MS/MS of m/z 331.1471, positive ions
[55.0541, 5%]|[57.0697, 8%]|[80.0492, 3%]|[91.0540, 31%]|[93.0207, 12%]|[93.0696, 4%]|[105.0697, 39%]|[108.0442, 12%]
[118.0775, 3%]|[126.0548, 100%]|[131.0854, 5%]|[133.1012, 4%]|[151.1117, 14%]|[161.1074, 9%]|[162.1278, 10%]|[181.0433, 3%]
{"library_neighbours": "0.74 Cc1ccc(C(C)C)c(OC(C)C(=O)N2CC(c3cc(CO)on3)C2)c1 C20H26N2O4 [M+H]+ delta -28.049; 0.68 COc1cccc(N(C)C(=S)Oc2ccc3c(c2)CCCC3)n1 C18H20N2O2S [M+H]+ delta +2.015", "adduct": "[M+H]+", "formula": "C18H22N2O2S", "fragments": "151.1117 C10H15O+; 133.1012 C10H13+; 131.0854 C10H11+; 108.0442 C6H6NO+; 105.0697 C8H9+; 93.0207 C5H3NO+; 57.0697 C4H9+; 55.0541 C4H7+", "groups": "methoxy; benzene ring; pyridine", "name": "Pyributicarb", "smiles": "COc1cccc(N(C)C(=S)Oc2cccc(C(C)(C)C)c2)n1", "instrument": "Orbitrap ID-X", "collision_energy": "NCE 60%"}
